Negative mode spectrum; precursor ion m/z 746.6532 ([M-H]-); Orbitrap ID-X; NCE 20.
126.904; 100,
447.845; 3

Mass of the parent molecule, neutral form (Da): 747.6602. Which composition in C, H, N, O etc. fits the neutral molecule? C14H8I4O4. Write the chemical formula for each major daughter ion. 126.904 I-. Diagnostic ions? 126.904 = iodide. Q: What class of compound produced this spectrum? Benzene and substituted derivatives / Diphenylethers. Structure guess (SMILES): O=C(O)Cc1cc(I)c(Oc2cc(I)c(O)c(I)c2)c(I)c1. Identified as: Tetrac.
